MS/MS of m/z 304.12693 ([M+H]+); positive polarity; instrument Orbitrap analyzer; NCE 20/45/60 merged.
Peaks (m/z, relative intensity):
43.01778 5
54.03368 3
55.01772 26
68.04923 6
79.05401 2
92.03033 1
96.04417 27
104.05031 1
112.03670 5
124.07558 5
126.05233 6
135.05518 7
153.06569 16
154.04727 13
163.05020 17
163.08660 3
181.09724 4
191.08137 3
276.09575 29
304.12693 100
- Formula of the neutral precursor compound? C13H16F3N3O2
- Any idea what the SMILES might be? CN(CC(F)(F)F)C(=O)Cn1cnc(C2CCC2)cc1=O
